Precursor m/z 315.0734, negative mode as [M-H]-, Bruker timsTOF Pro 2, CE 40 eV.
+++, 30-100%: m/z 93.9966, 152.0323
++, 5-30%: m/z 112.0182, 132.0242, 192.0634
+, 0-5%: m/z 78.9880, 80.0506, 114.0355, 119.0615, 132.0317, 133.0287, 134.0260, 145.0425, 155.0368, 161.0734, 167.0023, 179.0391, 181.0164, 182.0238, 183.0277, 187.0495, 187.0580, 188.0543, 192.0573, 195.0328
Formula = C12H14F2N4O2S
Smiles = n1nc(C(C)(C)NS(C)(=O)=O)cn1-c1cccc(F)c1F
